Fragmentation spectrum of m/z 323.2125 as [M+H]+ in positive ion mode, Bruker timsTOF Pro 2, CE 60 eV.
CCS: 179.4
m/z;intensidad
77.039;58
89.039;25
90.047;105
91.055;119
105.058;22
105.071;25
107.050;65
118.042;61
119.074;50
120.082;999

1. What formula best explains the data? C21H26N2O
2. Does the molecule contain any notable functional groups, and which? amide, tertiary amine, benzene ring
3. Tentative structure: CNC(=O)c1ccc(CN2CCCC(c3ccccc3)CC2)cc1
